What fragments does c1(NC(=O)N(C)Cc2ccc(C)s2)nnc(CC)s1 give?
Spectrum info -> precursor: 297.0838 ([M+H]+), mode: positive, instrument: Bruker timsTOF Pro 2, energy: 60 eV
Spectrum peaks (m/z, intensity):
BIG PEAKS (30-100%):
111.0265
MID-SIZE PEAKS (5-30%):
77.0390, 78.0464, 113.0170, 156.0234
SMALL PEAKS (0-5%):
69.0084, 84.9853, 85.0109, 85.9696, 88.0217, 100.9806, 130.0434, 140.9997
CCS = 168.0
